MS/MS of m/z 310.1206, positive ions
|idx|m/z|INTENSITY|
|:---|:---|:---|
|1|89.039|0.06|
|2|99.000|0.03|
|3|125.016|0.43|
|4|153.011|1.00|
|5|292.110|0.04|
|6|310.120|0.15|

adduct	[M+H]+
neutral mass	309.1132
candidate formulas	C16H20ClNO3 (+0.5 ppm), C15H20NO4P (+1.1 ppm), C12H21FNO5P (-2.6 ppm), C11H20ClF4NO2 (+4.7 ppm); 39 CHNOPSFCl formulas within 10 ppm
formula	C16H20ClNO3
fragments	153.011 C8H6ClO+; 125.016 C7H6Cl+; 89.039 C7H5+
smiles	Cc1cc(Cl)cc(C(=O)N2CCCC(CCC(=O)O)C2)c1
instrument	Bruker timsTOF Pro 2
collision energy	stepped 20/40/60 eV
ccs	171.5
